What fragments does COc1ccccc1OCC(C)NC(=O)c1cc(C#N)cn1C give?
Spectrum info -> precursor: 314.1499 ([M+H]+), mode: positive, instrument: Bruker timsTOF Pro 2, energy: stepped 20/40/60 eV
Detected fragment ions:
strong (>30%): 133.0406 [C7H5N2O+] 190.0984 [C10H12N3O+]
medium (5-30%): 105.0454 [C6H5N2+] 78.0342 [C5H4N+]
weak (<5%): 107.0612 [C6H7N2+]
